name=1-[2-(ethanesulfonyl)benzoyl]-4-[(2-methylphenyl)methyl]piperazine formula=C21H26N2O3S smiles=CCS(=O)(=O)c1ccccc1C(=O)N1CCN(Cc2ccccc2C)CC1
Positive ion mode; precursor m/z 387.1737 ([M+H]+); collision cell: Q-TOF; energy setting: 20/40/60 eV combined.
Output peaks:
'77.0390': 8
'79.0547': 8
'103.0551': 6
'105.0708': 100
'168.9963': 12
'197.0275': 8
'281.0954': 4
'387.1745': 61
Ion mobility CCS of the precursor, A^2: 185.3
